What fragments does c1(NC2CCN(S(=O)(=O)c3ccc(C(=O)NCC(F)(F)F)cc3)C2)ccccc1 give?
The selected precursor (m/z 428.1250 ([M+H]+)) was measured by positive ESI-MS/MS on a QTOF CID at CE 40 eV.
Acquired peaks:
93.0580 4
94.0659 16
103.0187 38
106.0661 2
118.0658 8
119.0735 16 C8H9N+
130.0659 4
131.0735 6 C9H9N+
132.0809 2 C9H10N+
133.0791 3
134.0863 11
146.0971 7
161.1081 4
162.1155 5 C10H14N2+
174.0535 9 C8H7F3N+
202.0484 100 C9H7F3NO+
230.0547 10
266.0106 24 C9H7F3NO3S+
335.0686 18 C13H14F3N2O3S+
428.1255 3 C19H21F3N3O3S+
Ion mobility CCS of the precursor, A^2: 201.7
